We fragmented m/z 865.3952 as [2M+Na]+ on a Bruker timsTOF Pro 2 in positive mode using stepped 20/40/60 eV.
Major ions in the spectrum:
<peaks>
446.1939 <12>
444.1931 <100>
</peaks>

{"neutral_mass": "421.2035", "formula": "C21H31N3O4S"}
